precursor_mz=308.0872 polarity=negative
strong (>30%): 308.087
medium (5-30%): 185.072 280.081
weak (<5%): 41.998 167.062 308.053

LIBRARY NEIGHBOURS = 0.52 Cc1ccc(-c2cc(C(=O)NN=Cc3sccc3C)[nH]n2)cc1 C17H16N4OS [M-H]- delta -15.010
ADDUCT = [M-H]-
NEUTRAL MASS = 309.0936
CANDIDATE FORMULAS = C6H18ClF2N7OS (-1.7 ppm), C15H20NO2PS (-2.5 ppm), C17H15N3OS (+2.9 ppm); 25 CHNOPSFCl formulas within 5 ppm
FORMULA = C17H15N3OS
DIAGNOSTIC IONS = 41.998 = cyanate
NAME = N'-[(3-methyl-2-thienyl)methylene]-4-(1H-pyrrol-1-yl)benzohydrazide
SMILES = Cc1ccsc1C=NNC(=O)c1ccc(-n2cccc2)cc1
INSTRUMENT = Orbitrap ID-X
COLLISION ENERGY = NCE 20%
